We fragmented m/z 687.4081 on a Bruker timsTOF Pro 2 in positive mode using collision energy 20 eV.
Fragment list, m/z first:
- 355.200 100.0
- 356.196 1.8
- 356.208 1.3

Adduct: [2M+Na]+
Formula: C19H28N2O3
Rdbe: 7
